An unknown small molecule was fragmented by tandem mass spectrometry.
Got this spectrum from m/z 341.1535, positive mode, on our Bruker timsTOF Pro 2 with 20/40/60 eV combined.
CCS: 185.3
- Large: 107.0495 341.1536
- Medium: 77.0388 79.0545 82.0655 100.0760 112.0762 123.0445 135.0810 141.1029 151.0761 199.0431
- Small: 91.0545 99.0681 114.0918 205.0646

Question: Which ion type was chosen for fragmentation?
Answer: [M+H]+
Question: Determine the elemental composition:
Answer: C16H24N2O4S
Question: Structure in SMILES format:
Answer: CCOc1ccc(S(=O)(=O)N2CC3OCCN(C)C3C2)c(C)c1
